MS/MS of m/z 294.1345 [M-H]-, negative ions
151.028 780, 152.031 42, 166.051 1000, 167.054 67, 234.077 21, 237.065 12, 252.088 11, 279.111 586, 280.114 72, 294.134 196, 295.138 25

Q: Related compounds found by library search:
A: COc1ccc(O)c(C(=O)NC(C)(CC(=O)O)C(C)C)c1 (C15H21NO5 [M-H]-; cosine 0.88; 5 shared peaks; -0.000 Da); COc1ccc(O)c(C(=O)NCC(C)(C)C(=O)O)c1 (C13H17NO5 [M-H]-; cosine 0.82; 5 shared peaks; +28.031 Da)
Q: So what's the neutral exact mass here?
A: 295.1420
Q: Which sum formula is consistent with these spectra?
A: C15H21NO5
Q: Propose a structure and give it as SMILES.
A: COc1ccc(O)c(C(=O)NCC(C)C(=O)OC(C)C)c1
Q: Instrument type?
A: Bruker timsTOF Pro 2
Q: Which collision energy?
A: 20 eV
Q: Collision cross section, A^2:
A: 172.4
